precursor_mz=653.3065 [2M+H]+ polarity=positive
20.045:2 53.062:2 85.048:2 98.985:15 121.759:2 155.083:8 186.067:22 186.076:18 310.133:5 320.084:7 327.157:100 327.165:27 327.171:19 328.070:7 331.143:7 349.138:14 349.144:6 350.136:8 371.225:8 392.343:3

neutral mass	326.1491
formula	C16H18N6O2
fragments	327.157 C16H19N6O2+; 186.067 C10H8N3O+; 155.083 C7H11N2O2+
smiles	Cc1cc(-n2cncn2)ccc1C(=O)N1CCN2C(=O)NCC2C1
instrument	Bruker timsTOF Pro 2
collision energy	20/40/60 eV combined
ccs	261.0
